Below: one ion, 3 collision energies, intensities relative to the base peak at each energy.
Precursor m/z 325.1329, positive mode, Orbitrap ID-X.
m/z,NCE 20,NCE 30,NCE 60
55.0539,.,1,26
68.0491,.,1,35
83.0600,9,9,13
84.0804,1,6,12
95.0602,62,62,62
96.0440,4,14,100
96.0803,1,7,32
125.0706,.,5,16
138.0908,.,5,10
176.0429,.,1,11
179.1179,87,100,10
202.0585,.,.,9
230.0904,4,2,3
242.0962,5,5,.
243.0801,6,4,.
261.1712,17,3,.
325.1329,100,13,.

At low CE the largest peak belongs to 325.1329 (C14H21N4O3S+); by high CE, 96.0440 (C5H6NO+) is largest.
{"adduct": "[M+H]+", "fragments": "179.1179 C10H15N2O+, 125.0706 C6H9N2O+, 96.0803 C6H10N+, 96.0440 C5H6NO+, 95.0602 C5H7N2+, 84.0804 C5H10N+, 83.0600 C4H7N2+, 68.0491 C4H6N+", "formula": "C14H20N4O3S", "smiles": "Cc1cc(CN2CCC(S(=O)(=O)c3nccn3C)CC2)on1"}
